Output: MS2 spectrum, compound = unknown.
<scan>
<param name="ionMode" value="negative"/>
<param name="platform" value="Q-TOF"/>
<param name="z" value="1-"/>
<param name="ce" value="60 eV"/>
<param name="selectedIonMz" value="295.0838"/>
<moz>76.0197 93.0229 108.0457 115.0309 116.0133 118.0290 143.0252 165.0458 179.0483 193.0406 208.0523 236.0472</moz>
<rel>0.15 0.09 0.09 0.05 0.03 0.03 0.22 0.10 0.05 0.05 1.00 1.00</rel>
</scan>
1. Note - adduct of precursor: [M-H]-
2. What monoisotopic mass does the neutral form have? 296.0909
3. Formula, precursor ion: C15H11N4O3-
4. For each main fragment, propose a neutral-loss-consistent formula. 193.0406 C12H5N2O-, 165.0458 C11H5N2-, 143.0252 C8H3N2O-, 108.0457 C6H6NO-, 76.0197 C5H2N-
5. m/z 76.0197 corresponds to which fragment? C5H2N-
6. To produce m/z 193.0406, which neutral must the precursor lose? C3H6N2O2
7. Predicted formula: C15H12N4O3
8. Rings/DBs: 12
9. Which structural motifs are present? amide; methoxy; benzene ring; pyridine
10. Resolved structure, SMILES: COc1ccc(C(=O)Nc2ccc(-c3nnco3)cc2)cn1
